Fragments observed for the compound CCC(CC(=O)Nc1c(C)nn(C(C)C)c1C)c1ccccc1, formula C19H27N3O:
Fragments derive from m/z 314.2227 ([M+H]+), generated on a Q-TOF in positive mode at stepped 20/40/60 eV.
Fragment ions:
s (>30%): 91.055 [C7H7+] 272.177 [C16H22N3O+] 314.224 [C19H28N3O+]. m (5-30%): 95.062 [C5H7N2+] 110.072 [C5H8N3+] 112.088 [C5H10N3+] 119.086 [C9H11+]. w (<5%): 138.067 [C6H8N3O+] 154.098 [C7H12N3O+] 194.129 [C10H16N3O+].
